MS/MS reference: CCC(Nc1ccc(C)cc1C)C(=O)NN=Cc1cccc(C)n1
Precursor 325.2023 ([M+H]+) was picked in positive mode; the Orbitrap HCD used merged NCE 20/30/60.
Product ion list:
S > 30 %	162.128 [C11H16N+]
M 5–30 %	120.081 [C8H10N+]; 132.081 [C9H10N+]; 136.087 [C7H10N3+]; 147.104 [C10H13N+]
W ≤ 5 %	106.065 [C7H8N+]; 119.060 [C7H7N2+]; 121.088 [C8H11N+]; 148.112 [C10H14N+]; 325.204
